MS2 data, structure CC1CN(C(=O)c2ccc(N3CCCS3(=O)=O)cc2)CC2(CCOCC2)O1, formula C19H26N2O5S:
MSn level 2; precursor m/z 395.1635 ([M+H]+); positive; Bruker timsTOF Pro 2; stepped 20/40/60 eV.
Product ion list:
small (0-5%): 104.0495 [C7H6N+]. medium (5-30%): 226.0350. large (30-100%): 132.0447 [C8H6NO+] 224.0378 [C10H10NO3S+] 395.1641 [C19H27N2O5S+].
CCS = 199.0
